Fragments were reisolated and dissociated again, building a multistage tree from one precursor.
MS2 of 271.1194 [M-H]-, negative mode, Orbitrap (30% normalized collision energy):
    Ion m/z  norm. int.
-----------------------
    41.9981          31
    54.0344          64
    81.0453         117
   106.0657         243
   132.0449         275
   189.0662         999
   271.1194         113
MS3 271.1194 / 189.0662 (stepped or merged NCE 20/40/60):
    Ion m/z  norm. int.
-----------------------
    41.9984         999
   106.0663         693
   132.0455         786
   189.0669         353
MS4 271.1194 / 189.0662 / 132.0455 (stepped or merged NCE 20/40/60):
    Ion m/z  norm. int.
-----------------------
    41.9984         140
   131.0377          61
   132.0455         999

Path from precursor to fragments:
C14H15N4O2-, minus C4H6N2 gives C10H9N2O2-, minus C2H3NO gives C8H6NO-
Question: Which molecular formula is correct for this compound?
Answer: C14H16N4O2
Question: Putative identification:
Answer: 1-methyl-N-[2-methyl-5-(methylcarbamoyl)phenyl]-1H-pyrazole-5-carboxamide
Question: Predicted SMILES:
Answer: CNC(=O)c1ccc(C)c(NC(=O)c2ccnn2C)c1
